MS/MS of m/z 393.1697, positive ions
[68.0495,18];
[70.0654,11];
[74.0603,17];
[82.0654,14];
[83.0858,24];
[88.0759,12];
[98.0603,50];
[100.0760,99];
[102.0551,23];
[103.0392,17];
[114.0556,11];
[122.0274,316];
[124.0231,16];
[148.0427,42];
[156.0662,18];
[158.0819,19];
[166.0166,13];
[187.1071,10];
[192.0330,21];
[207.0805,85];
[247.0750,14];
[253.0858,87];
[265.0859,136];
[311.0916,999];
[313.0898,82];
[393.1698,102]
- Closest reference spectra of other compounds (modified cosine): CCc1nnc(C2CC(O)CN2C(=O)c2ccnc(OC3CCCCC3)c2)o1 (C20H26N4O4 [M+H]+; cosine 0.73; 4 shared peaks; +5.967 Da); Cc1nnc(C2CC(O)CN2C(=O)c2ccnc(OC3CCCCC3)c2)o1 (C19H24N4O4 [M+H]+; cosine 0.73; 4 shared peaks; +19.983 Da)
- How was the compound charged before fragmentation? [M+H]+
- Candidate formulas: C16H28N2O7S (+1.8 ppm), C17H30ClN2O4P (-1.9 ppm), C13H25F4N4O3P (+6.1 ppm); 126 CHNOPSFCl formulas within 10 ppm
- Which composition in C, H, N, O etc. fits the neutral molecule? C16H28N2O7S
- Parent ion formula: C16H29N2O7S+
- Annotated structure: CS(=O)(=O)N(CC(=O)O)CC1CN(C(=O)COC2CCCCC2)CCO1
- MS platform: Bruker timsTOF Pro 2
- Energy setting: 20/40/60 eV combined
- CCS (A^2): 189.3
